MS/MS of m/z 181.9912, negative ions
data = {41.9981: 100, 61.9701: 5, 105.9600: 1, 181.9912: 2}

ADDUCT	[M-H]-
NEUTRAL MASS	182.9990
FORMULA	C7H5NO3S
FRAGMENTS	61.9701 NOS-, 41.9981 CNO-
CLASS	Benzothiazoles
SMILES	c1ccc2c(c1)C(=O)NS2(=O)=O
NAME	saccharin
INSTRUMENT	Orbitrap ID-X
COLLISION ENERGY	NCE 60%
